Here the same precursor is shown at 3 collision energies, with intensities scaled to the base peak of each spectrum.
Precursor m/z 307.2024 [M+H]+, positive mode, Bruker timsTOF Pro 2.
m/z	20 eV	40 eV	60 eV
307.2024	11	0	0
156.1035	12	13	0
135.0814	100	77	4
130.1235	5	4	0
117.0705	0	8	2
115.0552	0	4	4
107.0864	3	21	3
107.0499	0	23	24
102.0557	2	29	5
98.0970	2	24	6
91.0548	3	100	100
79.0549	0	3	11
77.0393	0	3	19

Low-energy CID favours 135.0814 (C9H11O+), whereas high-energy CID favours 91.0548 (C7H7+).
Q: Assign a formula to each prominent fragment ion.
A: 156.1035 C8H14NO2+, 135.0814 C9H11O+, 107.0864 C8H11+, 107.0499 C7H7O+, 98.0970 C6H12N+, 91.0548 C7H7+, 79.0549 C6H7+, 77.0393 C6H5+
Q: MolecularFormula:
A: C17H26N2O3
Q: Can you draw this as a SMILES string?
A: CCOc1ccccc1CNC(=O)N1CCCC(OC)CC1
